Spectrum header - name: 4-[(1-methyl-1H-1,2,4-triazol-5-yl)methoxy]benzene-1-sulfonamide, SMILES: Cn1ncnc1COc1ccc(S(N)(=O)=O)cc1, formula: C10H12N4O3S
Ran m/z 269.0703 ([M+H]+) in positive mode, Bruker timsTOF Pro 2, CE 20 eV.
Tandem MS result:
1) 96.0561;100 C4H6N3+
2) 97.0637;71
3) 188.0821;17 C10H10N3O+
4) 204.0769;15
5) 252.0440;89 C10H10N3O3S+
6) 269.0707;27 C10H13N4O3S+
